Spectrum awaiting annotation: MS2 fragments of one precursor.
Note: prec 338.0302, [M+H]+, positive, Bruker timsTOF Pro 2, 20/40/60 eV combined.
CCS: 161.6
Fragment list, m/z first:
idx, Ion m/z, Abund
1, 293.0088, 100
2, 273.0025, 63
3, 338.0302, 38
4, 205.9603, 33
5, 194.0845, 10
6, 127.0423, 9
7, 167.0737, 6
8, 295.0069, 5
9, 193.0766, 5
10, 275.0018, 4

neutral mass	337.0226
formula	C14H13BrFN3O
rdbe	9
name	(2S,4R)-1-(8-bromoquinolin-2-yl)-4-fluoropyrrolidine-2-carboxamide
smiles	C1C(F)CC(C(N)=O)N1c1ccc2cccc(Br)c2n1
